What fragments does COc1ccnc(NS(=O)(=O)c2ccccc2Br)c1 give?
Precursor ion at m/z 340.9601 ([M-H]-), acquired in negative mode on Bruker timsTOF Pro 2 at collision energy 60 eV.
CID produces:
78.9190,"1.00" Br- / 106.0161,"0.04" C5H2N2O- / 107.0253,"0.06" C5H3N2O- / 108.0325,"0.10" C5H4N2O- / 121.0425,"0.05" /
141.0420,"0.03" / 141.0501,"0.02"
